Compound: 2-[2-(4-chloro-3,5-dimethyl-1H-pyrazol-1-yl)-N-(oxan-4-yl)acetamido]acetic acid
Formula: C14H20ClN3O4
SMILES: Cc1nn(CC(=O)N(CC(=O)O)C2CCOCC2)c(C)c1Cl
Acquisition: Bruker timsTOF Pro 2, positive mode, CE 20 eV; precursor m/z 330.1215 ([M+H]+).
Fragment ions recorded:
85.0650 / 5
114.0917 / 7
143.0377 / 16
189.0431 / 16
200.0591 / 9
228.0544 / 2
246.0646 / 54
258.0646 / 6
284.1167 / 17
300.1115 / 4
312.1114 / 8
330.1226 / 100
Ion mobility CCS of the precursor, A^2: 176.2
